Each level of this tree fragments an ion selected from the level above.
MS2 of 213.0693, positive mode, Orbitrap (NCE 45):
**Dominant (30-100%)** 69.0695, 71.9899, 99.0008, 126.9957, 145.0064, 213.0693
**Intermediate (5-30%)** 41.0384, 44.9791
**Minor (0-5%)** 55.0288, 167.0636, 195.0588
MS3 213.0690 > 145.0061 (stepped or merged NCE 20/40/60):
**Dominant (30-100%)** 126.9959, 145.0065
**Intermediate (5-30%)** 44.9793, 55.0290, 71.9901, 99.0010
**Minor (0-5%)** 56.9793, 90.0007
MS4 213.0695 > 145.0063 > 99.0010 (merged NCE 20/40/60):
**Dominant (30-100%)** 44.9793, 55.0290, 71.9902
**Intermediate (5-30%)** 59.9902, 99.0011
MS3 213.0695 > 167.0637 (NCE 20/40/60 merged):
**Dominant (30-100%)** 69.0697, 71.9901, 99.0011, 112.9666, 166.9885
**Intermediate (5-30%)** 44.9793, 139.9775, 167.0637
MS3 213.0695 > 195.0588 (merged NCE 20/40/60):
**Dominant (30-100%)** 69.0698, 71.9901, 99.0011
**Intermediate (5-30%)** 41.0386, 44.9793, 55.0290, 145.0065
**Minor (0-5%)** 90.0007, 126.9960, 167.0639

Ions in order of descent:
C9H13N2O2S+ -(C5H8)-> C4H5N2O2S+ -(CH2O2)-> C3H3N2S+
C9H13N2O2S+ -(CH2O2)-> C8H11N2S+
C9H13N2O2S+ -(H2O)-> C9H11N2OS+
1. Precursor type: [M+H]+
2. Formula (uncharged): C9H12N2O2S
3. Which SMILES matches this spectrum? O=C(O)c1csc(NC2CCCC2)n1
